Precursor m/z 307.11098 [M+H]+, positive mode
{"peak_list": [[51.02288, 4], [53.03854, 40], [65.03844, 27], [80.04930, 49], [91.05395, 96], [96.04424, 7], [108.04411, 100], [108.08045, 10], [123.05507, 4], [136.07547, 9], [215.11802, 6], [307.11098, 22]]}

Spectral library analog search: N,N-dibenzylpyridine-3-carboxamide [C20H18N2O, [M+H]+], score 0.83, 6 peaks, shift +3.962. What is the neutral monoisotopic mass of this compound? 306.1038. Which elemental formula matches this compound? C15H18N2O3S. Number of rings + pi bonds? 8. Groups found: sulfonamide, benzene ring, pyridine. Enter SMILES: CCOc1ncccc1CNS(=O)(=O)Cc1ccccc1. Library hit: N-[(2-ETHOXYPYRIDIN-3-YL)METHYL]-1-PHENYLMETHANESULFONAMIDE. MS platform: Orbitrap ID-X, MSn scans merged into one pseudo-MS2. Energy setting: stepped or merged NCE 20/30/40/60.
